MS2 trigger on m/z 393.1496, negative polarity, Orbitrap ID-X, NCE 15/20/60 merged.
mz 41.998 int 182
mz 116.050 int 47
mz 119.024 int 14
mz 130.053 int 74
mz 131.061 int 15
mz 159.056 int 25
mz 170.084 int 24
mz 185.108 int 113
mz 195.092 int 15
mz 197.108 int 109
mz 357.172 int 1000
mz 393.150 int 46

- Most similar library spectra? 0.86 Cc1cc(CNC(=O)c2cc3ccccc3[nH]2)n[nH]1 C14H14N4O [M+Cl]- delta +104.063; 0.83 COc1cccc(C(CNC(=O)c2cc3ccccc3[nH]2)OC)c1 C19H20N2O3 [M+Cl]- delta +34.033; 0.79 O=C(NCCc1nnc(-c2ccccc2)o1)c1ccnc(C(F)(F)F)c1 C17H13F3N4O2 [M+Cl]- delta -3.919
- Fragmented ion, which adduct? [M+Cl]-
- Formulas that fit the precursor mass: C16H27ClF4N2 (+0.9 ppm), C22H22N4O (+2.3 ppm), C15H32Cl2N2O3 (+3.4 ppm); 30 CHNOPSFCl formulas within 5 ppm
- Composition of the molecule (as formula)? C22H22N4O
- Diagnostic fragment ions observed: 41.998 = cyanate
- Which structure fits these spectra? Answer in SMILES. Cc1cc(C#N)ccc1C(=O)N1CCC(Cc2nc3ccccc3[nH]2)CC1
